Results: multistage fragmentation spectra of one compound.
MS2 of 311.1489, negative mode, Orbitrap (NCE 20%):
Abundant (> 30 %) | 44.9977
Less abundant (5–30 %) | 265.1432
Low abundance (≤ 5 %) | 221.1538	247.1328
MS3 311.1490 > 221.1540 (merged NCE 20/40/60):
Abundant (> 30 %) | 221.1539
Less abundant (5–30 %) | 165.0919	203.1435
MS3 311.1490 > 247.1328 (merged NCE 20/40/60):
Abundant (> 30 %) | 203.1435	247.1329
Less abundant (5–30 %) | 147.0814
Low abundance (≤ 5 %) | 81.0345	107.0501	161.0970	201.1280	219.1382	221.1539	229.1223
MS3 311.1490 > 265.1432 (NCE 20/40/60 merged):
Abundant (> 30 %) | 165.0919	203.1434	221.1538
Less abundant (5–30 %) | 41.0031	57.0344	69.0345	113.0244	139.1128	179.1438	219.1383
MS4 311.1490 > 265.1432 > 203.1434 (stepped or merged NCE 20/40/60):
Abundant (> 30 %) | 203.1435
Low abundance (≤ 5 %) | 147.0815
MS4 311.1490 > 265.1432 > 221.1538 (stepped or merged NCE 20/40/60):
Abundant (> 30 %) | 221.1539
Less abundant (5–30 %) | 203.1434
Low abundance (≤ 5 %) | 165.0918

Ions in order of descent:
C16H23O6- -(C2H2O4)-> C14H21O2-
C16H23O6- -(CH4O3)-> C15H19O3-
C16H23O6- -(CH2O2)-> C15H21O4- -(CH2O3)-> C14H19O-
C16H23O6- -(CH2O2)-> C15H21O4- -(CO2)-> C14H21O2-
ADDUCT	[M+HCOO]-
FORMULA	C15H22O4
CLASS	Terpene lactones
SMILES	CC1(C)CC2C(O)C3=C(CC(C)(O)C2C1)C(=O)OC3
NAME	5,9-dihydroxy-5,7,7-trimethyl-4,5a,6,8,8a,9-hexahydro-1H-azuleno[5,6-c]furan-3-one
MAIN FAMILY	Russulaceae
